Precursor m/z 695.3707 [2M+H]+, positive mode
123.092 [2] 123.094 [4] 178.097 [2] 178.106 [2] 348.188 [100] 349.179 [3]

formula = C19H23F2N3O
precursor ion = C38H47F4N6O2+
fragments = 348.188 C19H24F2N3O+
rdbe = 9
smiles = FC1(c2cc(C)cc(F)c2)CCN(C(=O)C(C)c2c(C)n[nH]c2C)C1
instrument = Bruker timsTOF Pro 2
collision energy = stepped 20/40/60 eV
ccs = 274.9
